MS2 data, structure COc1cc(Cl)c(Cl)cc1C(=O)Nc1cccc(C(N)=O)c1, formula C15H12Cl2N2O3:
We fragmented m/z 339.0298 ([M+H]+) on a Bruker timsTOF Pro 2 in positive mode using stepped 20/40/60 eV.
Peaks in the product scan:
# >30%
202.9667	322.0032	159.9483
# 5-30%
144.9612	339.0297	187.9433	110.9998	278.9846
# <5%
131.9530	108.9841	172.9658
